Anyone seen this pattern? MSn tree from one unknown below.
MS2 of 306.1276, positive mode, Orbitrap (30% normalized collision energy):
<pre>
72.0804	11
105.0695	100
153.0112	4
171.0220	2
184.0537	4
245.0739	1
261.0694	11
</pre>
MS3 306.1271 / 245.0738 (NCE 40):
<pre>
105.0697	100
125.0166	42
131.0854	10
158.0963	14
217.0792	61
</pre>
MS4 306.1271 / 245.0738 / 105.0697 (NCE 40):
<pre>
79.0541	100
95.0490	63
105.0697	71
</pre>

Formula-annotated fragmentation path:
C15H20N3O2S+, minus C2H7NO gives C13H13N2OS+, minus C5H4N2OS gives C8H9+
adduct	[M+H]+
formula	C15H19N3O2S
smiles	CNC(=O)Cn1c(CO)cnc1SCc1ccccc1C
